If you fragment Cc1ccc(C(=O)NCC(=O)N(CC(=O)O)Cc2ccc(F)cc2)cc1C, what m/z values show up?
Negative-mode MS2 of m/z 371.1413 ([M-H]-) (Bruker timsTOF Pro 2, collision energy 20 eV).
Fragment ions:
m/z       Abundance assignment
148.077   5         C9H10NO-
164.052   4         C9H7FNO-
178.067   4         C10H9FNO-
182.063   9         C9H9FNO2-
188.072   30        C11H10NO2-
327.152   100       C19H20FN2O2-
371.142   57        C20H20FN2O4-
CCS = 194.2
